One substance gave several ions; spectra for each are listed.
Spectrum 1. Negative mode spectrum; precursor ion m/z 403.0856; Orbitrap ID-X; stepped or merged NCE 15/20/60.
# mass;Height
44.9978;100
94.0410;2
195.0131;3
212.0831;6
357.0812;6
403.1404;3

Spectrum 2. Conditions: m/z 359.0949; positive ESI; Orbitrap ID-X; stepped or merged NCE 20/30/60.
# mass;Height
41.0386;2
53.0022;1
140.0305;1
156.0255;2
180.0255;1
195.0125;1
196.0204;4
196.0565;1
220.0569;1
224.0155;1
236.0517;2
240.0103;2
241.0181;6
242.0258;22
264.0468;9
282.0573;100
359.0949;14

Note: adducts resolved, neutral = 358.0874 from 403.0856 as [M+HCOO]-, 358.0876 from 359.0949 as [M+H]+.
formula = C17H12F2N4O3
fragments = from the [M+HCOO]- precursor, 357.0812 C17H11F2N4O3-
smiles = CC1COc2c(F)c(F)cc3c(=O)c(C(=O)Nc4ncccn4)cn1c23
